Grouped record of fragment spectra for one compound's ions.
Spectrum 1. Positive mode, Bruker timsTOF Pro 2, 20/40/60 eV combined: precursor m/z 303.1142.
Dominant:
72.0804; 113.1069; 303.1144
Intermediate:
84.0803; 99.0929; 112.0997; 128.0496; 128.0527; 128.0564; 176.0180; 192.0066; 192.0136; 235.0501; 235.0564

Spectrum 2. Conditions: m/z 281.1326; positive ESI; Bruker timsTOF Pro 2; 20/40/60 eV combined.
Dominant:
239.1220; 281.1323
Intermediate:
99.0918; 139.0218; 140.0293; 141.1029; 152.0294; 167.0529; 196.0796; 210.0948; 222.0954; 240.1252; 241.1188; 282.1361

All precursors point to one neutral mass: 280.1250 from 303.1142 as [M+Na]+, 280.1253 from 281.1326 as [M+H]+.
Question: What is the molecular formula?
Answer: C14H20N2O2S
Question: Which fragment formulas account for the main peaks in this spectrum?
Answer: from the [M+Na]+ precursor, 128.0496 C9H6N+, 113.1069 C6H13N2+, 99.0929 C5H11N2+, 84.0803 C5H10N+, 72.0804 C4H10N+
Question: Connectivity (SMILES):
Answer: c1cc(OCCN2CCNC(=O)CC2)ccc1SC
